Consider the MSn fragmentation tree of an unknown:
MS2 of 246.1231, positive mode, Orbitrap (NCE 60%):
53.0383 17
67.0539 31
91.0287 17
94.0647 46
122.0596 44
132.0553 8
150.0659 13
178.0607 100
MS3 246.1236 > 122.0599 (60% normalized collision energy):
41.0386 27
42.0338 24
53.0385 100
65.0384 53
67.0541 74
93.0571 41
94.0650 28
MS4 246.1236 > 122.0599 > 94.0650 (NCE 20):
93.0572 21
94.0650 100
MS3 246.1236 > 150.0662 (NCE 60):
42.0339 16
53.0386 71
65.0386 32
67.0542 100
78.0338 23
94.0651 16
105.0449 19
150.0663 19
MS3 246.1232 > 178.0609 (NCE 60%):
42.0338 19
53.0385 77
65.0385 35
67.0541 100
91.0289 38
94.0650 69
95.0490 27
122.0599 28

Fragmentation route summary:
C13H16N3O2+ -(C6H8O)-> C7H8N3O+
C13H16N3O2+ -(C5H8)-> C8H8N3O2+
Question: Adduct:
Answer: [M+H]+
Question: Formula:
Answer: C13H15N3O2
Question: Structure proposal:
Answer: Cc1cc(C(=O)O)c2cnn(C3CCCC3)c2n1
